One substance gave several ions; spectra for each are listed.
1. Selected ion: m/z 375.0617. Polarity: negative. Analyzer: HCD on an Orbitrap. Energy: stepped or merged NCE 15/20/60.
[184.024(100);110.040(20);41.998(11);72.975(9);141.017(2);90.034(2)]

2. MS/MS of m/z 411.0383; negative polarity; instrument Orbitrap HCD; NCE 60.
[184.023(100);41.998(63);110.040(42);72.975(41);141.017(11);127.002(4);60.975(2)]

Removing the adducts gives 376.0690 from 375.0617 as [M-H]-; 376.0689 from 411.0383 as [M+Cl]-.
Q: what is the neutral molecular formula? C18H14F2N2O3S
Fragment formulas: from the [M+Cl]- precursor, 184.023 C11H6NS-; 110.040 C6H5FN-; 72.975 C2HOS-; 41.998 CNO-
Structure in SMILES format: O=C(CSC1CC(=O)N(c2ccc(F)cc2)C1=O)Nc1cccc(F)c1
